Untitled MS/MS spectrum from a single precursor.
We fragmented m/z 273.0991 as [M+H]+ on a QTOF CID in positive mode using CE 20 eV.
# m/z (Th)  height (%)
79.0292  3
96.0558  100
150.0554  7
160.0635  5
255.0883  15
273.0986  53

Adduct [M+H]+ -> M = 273.0991 - 1.0073 = 272.0918 Da
Candidate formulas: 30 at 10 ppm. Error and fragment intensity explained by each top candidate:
C10H13FN4O4 -1.0 ppm, 100%
C11H17N2O4P -2.8 ppm, 100%
C13H12N4O3 +3.2 ppm, 100%
C8H13ClN8O +6.4 ppm, 100%
Tie-break: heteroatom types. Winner C13H12N4O3 (+3.2 ppm, RDBE 10); runner-up C10H13FN4O4 needs more element kinds.
So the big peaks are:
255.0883 C13H11N4O2+, loss of water (H2O)
160.0635 C9H8N2O+, loss of C4H5N2O2
150.0554 C8H8NO2+, loss of C5H5N3O
96.0558 C4H6N3+, loss of C9H7NO3
Conclusion: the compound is O=C(CCc1cccc([N+](=O)[O-])c1)Nc1cnccn1, formula C13H12N4O3.
